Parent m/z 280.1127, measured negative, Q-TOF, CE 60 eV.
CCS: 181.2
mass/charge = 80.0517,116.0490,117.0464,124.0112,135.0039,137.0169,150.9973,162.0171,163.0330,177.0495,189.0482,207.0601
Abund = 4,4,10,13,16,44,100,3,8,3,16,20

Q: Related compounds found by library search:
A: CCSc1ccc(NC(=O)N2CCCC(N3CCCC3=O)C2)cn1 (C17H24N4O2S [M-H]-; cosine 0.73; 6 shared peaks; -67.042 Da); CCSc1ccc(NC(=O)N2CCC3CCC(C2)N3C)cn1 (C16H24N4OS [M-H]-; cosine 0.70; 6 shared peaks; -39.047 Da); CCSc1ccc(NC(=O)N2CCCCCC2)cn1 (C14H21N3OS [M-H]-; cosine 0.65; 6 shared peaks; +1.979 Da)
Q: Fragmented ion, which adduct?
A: [M-H]-
Q: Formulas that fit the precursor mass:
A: C13H19N3O2S (+0.6 ppm), C10H20FN3O3S (-3.4 ppm), C10H17F6NO (-5.2 ppm), C18H16FNO (-5.7 ppm), C15H17F2NO2 (-9.8 ppm); 22 CHNOPSFCl formulas within 10 ppm
Q: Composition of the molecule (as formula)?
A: C13H19N3O2S
Q: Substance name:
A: N-[6-(ethylsulfanyl)pyridin-3-yl]-3-hydroxypiperidine-1-carboxamide
Q: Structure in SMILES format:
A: CCSc1ccc(NC(=O)N2CCCC(O)C2)cn1
